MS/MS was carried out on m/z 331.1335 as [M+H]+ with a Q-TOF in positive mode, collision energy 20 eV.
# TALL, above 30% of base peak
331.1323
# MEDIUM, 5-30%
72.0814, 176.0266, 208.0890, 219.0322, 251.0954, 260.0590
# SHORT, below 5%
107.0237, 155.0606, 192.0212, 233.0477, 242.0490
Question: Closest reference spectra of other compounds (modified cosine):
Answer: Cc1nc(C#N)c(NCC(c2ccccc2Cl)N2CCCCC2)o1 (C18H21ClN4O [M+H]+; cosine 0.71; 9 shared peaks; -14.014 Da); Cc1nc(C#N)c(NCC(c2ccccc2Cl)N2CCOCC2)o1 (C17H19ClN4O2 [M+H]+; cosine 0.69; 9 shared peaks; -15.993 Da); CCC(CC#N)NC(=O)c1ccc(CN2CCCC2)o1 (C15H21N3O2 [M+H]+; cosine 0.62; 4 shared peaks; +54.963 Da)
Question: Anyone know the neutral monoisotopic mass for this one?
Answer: 330.1247
Question: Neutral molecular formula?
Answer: C17H19ClN4O
Question: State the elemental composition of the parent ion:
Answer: C17H20ClN4O+
Question: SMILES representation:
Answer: Cc1nc(C#N)c(NCC(c2ccccc2Cl)N2CCCC2)o1
